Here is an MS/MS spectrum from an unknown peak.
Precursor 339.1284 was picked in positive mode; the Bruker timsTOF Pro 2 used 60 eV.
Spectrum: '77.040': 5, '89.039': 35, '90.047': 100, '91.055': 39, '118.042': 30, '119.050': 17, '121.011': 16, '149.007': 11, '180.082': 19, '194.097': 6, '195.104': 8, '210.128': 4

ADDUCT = [M+H]+
FORMULA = C18H18N4OS
SMILES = CCc1cccc(NC(=O)c2ccc(CSc3nnc[nH]3)cc2)c1
